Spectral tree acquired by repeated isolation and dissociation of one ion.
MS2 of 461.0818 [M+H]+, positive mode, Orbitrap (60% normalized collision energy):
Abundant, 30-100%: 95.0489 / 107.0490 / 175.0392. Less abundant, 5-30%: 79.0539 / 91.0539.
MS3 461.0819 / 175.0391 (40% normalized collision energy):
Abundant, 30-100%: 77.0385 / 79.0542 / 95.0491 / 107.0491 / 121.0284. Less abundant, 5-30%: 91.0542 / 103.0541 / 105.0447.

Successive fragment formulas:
C21H15F6O5+, minus C11H8F6O2 gives C10H7O3+
Q: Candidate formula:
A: C21H14F6O5
Q: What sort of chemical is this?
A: Phenylpropanoids and polyketides > Coumarins and derivatives > Hydroxycoumarins
Q: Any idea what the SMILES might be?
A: CC(OC(=O)c1ccc(Cc2c(O)c3ccccc3oc2=O)cc1)(C(F)(F)F)C(F)(F)F
Q: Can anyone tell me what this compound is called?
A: Tecarfarin
